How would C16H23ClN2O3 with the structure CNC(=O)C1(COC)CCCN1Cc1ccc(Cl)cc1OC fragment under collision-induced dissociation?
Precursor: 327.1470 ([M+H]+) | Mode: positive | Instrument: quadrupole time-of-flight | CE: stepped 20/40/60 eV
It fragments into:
Minor [below 5%]: 91.0541, 114.0918, 171.1131
Intermediate [5-30%]: 89.0387, 99.0000, 268.1104, 327.1474
Dominant [above 30% of base peak]: 125.0157, 155.0264
CCS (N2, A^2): 174.5
